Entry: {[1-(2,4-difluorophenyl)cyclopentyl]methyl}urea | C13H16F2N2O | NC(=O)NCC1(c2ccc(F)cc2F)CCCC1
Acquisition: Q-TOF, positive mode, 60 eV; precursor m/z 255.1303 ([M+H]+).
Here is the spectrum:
dominant (> 30 %):
127.036 [C7H5F2+]
intermediate (5–30 %):
107.030 [C7H4F+]	101.020
minor (≤ 5 %):
133.045 [C9H6F+]	77.039
CCS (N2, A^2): 157.8
